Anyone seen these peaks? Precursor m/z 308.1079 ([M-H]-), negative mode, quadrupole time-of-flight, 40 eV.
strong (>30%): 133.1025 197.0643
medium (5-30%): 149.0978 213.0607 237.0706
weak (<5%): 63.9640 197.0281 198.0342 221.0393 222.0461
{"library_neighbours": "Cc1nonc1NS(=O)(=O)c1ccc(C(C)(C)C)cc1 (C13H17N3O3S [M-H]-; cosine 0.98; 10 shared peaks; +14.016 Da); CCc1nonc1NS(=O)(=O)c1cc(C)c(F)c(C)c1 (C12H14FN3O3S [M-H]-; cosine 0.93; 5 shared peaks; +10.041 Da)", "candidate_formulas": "C14H19N3O3S (+1.5 ppm), C12H24NO4PS (-3.8 ppm), C13H24ClNO3S (-4.4 ppm), C11H17F2N3O5 (+5.0 ppm); 38 CHNOPSFCl formulas within 10 ppm", "formula": "C14H19N3O3S", "groups": "sulfonamide; benzene ring", "smiles": "CCc1nonc1NS(=O)(=O)c1ccc(C(C)(C)C)cc1"}
